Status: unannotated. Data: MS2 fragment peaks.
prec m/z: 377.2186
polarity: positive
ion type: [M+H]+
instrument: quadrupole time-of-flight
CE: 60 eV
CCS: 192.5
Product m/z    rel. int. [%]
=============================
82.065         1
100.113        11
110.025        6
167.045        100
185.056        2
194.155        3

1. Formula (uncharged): C19H28N4O4
2. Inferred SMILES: CC1CCN(C(=O)C2CCN(C(=O)c3cn(C)c(=O)n(C)c3=O)CC2)CC1
3. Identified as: 1,3-dimethyl-5-[4-(4-methylpiperidine-1-carbonyl)piperidine-1-carbonyl]-1,2,3,4-tetrahydropyrimidine-2,4-dione
